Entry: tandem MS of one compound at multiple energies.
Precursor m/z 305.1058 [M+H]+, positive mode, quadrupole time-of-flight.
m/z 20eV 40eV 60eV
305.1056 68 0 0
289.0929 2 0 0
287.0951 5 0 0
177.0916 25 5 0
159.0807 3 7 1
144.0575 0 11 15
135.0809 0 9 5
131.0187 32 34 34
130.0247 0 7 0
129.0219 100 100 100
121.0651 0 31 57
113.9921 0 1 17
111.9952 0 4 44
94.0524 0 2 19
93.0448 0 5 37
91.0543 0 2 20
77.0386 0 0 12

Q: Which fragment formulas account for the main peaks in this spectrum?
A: 177.0916 C11H13O2+, 129.0219 C5H6ClN2+, 121.0651 C8H9O+, 111.9952 C5H3ClN+, 94.0524 C5H6N2+, 93.0448 C5H5N2+, 91.0543 C7H7+, 77.0386 C6H5+
Q: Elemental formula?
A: C16H17ClN2O2
Q: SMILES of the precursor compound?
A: COc1ccc(CCCC(=O)Nc2ncccc2Cl)cc1
